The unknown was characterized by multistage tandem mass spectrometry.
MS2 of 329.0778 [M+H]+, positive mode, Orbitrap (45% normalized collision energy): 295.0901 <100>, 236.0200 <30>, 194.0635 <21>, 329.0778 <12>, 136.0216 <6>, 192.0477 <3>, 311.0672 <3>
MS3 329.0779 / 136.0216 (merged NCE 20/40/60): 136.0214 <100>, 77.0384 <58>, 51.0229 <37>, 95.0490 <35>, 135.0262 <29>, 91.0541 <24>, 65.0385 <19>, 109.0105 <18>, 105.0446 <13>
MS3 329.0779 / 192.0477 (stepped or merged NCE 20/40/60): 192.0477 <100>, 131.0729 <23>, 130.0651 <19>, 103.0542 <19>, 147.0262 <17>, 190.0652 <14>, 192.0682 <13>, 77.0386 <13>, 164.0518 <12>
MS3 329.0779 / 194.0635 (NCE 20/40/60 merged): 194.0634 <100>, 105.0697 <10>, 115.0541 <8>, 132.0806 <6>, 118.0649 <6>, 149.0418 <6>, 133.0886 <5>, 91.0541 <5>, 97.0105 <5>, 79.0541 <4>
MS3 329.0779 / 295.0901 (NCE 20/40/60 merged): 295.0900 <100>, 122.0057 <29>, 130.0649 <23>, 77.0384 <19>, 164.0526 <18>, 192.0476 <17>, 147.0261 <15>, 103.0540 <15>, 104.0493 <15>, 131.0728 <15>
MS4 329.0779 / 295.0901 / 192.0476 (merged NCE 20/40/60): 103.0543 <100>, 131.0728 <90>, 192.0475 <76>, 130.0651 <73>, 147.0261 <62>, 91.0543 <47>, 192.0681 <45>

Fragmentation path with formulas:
C17H17N2OS2+, minus H2S gives C17H15N2OS+
So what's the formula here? C17H16N2OS2. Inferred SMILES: CC1CCc2sc3nc(S)n(-c4ccccc4)c(=O)c3c2C1.
